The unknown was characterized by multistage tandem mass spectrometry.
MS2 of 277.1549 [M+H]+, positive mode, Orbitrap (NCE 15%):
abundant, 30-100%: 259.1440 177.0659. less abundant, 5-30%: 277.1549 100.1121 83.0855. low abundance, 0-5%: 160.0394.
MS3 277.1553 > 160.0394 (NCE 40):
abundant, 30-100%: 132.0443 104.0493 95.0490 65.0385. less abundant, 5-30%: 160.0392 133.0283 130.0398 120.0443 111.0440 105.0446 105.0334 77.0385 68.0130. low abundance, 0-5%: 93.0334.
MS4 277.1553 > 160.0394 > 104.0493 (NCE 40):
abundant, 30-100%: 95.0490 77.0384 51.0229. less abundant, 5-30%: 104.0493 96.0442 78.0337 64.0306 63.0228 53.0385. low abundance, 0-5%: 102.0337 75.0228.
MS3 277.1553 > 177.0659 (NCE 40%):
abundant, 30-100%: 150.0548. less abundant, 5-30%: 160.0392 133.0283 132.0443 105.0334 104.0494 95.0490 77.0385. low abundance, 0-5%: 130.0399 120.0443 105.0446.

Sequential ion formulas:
C15H21N2O3+ -(C6H15NO)-> C9H6NO2+ -(C2O2)-> C7H6N+
C15H21N2O3+ -(C6H12O)-> C9H9N2O2+
FORMULA	C15H20N2O3
SMILES	CC(C)(O)C(C)(C)NC(=O)Cc1noc2ccccc12
